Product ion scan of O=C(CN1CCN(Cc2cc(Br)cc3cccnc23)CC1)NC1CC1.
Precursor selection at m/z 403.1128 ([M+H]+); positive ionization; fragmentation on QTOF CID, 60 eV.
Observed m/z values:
strong (>30%): 98.084 141.057 219.976
medium (5-30%): 83.061 97.076 99.092
